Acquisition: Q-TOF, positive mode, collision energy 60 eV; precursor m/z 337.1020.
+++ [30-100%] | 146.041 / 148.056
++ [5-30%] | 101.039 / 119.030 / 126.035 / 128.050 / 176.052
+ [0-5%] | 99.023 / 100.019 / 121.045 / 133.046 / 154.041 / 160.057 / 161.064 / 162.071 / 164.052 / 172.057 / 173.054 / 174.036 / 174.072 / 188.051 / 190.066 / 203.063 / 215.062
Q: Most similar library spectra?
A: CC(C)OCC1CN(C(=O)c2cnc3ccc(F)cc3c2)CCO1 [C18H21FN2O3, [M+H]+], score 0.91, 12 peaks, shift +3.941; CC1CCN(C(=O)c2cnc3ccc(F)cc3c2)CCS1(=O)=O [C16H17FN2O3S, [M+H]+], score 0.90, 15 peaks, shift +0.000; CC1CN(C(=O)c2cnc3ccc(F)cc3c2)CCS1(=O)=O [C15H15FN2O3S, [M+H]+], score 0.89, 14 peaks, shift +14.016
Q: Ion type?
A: [M+H]+
Q: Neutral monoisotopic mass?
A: 336.0944
Q: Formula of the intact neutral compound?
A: C16H17FN2O3S
Q: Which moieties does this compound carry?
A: amide; sulfone; benzene ring; pyridine; aryl fluoride
Q: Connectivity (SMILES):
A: CC1CN(C(=O)c2cnc3ccc(F)cc3c2)CCS(=O)(=O)C1
